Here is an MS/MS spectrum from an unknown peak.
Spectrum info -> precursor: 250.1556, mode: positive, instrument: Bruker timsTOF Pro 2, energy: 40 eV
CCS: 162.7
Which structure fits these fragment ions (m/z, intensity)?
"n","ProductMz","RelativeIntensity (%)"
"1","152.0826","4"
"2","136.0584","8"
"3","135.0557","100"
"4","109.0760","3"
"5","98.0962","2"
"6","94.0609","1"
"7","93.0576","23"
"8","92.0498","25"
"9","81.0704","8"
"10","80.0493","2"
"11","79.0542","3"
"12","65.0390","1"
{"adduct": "[M+H]+", "precursor_ion": "C13H20N3O2+", "fragments": "135.0557 C7H7N2O+, 93.0576 C6H7N+, 92.0498 C6H6N+", "formula": "C13H19N3O2", "rdbe": "6", "groups": "alcohol; urea; pyridine", "smiles": "O=C(NCc1cccnc1)NC1(CO)CCCC1"}
